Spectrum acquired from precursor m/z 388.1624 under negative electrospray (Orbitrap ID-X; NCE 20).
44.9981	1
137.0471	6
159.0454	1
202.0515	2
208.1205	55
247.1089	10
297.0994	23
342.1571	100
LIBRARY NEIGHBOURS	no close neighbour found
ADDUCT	[M+HCOO]-
NEUTRAL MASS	343.1644
FORMULA	C17H21N5O3
FRAGMENTS	342.1571 C17H20N5O3-; 297.0994 C15H13N4O3-; 208.1205 C9H14N5O-
NEUTRAL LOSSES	CH2O2 (formic acid from the adduct) to 342.1571
GROUPS	amide, phenol, benzene ring
SMILES	Cc1nnc2n1CC(C(=O)N(C)C)N(C(=O)Cc1cccc(O)c1)C2
